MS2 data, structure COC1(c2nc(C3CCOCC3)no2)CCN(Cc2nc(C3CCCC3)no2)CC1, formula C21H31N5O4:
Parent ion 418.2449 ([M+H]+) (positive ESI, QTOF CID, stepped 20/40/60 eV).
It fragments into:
280.1660:100 126.0916:11 418.2457:11 248.1395:6 110.0605:6 83.0491:4 123.0561:4 196.1082:4 139.0869:3 250.1547:3 98.0602:3 122.0601:2 85.0648:2
Ion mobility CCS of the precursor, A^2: 211.8
